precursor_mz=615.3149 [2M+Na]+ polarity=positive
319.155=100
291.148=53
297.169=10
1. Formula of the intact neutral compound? C17H20N4O
2. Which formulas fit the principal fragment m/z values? 291.148 C17H20N2NaO+
3. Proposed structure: C#CCCC1(CCC(=O)N2CCCC2c2ccccn2)N=N1
4. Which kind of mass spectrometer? Bruker timsTOF Pro 2
5. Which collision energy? stepped 20/40 eV
6. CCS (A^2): 236.3
